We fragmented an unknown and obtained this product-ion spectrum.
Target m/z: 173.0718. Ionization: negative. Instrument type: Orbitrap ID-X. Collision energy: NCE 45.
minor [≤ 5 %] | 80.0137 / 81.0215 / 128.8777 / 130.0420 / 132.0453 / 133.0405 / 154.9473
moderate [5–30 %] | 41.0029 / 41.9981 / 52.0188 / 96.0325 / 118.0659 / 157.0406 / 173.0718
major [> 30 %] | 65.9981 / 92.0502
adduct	[M-H]-
formula	C10H10N2O
class	Organoheterocyclic compounds > Azolines > Pyrazolines
groups	lactam; benzene ring
smiles	CC1=NN(c2ccccc2)C(=O)C1
name	edaravone
